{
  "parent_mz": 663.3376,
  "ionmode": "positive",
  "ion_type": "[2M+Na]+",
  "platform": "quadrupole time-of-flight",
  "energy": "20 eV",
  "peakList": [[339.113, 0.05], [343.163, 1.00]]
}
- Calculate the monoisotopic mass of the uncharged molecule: 320.1736
- Best-fit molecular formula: C17H24N2O4
- What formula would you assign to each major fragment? 343.163 C17H24N2NaO4+
